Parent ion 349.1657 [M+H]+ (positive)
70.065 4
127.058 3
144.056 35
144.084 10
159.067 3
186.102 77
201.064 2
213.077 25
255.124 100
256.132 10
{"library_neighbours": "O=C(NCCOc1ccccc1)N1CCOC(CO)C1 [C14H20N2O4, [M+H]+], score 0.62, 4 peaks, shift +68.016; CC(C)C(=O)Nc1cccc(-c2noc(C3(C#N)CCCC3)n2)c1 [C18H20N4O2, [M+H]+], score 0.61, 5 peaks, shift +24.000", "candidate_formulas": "C20H20N4O2 (-0.6 ppm), C11H26ClFN4O5 (+2.4 ppm), C10H26FN4O6P (+2.9 ppm), C16H29Cl2F3 (-4.1 ppm); 31 CHNOPSFCl formulas within 5 ppm", "formula": "C20H20N4O2", "fragments": "255.124 C14H15N4O+; 213.077 C11H9N4O+; 159.067 C8H7N4+", "groups": "benzene ring, imidazole", "name": "6-[5-(1-PHENOXYETHYL)-1,2,4-OXADIAZOL-3-YL]-1-PROPYL-1H-1,3-BENZODIAZOLE", "smiles": "CCCn1cnc2ccc(-c3noc(C(C)Oc4ccccc4)n3)cc21", "instrument": "Orbitrap ID-X", "collision_energy": "NCE 60%"}
